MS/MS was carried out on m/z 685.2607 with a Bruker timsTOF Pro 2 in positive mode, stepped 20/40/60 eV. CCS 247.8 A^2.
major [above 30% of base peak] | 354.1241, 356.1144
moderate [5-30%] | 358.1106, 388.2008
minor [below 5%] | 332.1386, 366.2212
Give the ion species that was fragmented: [2M+Na]+
Neutral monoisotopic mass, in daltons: 331.1354
Give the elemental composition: C17H21N3O2S
Which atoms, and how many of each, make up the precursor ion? C34H42N6NaO4S2+
